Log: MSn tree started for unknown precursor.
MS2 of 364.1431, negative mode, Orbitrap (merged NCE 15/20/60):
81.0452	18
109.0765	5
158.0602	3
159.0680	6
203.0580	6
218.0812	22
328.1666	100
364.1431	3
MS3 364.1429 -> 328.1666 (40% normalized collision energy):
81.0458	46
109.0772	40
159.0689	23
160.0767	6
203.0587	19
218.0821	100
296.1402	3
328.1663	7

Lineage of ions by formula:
C18H23ClN3O3- -(ClH)-> C18H22N3O3-
1. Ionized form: [M+Cl]-
2. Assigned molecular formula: C18H23N3O3
3. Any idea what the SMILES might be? CCn1cc(C2C(C(=O)OC)=C(C)NC3=C2C(=O)CCC3)c(C)n1
